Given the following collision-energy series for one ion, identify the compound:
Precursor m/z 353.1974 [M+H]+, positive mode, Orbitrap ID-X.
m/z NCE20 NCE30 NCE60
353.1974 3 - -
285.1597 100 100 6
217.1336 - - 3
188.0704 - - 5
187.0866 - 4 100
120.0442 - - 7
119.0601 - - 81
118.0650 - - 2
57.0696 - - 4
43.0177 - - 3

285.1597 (C17H21N2O2+) rules the low-energy spectrum, and 187.0866 (C11H11N2O+) rules the high-energy one.
Annotated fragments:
285.1597 C17H21N2O2+; 187.0866 C11H11N2O+
Deduce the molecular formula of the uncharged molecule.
C20H24N4O2
Q: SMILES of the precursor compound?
Cc1oc(-c2ccc(NC(=O)CC(C)(C)C)cc2)nc1Cn1cccn1
What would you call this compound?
3,3-DIMETHYL-N-(4-{5-METHYL-4-[(1H-PYRAZOL-1-YL)METHYL]-1,3-OXAZOL-2-YL}PHENYL)BUTANAMIDE
